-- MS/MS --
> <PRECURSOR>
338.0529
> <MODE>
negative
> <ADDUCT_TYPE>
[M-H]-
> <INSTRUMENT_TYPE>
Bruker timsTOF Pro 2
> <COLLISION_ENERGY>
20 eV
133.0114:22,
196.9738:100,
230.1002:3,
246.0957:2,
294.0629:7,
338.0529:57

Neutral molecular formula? C15H17NO4S2
Structure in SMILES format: N1(S(=O)(=O)c2csc3ccccc23)CCCC(C)C1C(=O)O
